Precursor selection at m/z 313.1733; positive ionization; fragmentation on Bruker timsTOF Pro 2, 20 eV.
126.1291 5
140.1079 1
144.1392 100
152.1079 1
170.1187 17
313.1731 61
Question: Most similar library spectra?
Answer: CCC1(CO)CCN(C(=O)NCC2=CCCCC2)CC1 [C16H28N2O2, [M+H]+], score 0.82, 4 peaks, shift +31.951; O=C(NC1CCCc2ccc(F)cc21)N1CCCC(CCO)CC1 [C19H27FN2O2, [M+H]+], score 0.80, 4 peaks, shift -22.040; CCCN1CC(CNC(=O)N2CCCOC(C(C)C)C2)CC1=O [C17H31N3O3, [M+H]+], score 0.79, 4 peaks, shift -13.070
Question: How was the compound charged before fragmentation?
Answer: [M+H]+
Question: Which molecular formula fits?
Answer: C16H22F2N2O2
Question: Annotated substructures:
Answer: alcohol; urea; benzene ring; piperidine; aryl fluoride
Question: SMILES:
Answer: CC(CO)C1CCN(C(=O)NCc2cc(F)ccc2F)CC1
Question: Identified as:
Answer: N-[(2,5-difluorophenyl)methyl]-4-(1-hydroxypropan-2-yl)piperidine-1-carboxamide
